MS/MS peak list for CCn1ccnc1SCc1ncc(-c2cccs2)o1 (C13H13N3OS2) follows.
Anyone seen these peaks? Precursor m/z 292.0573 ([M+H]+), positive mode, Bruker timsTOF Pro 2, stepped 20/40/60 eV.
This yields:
109.0113	999
110.9904	160
164.0174	852	C8H6NOS+
292.0577	38	C13H14N3OS2+
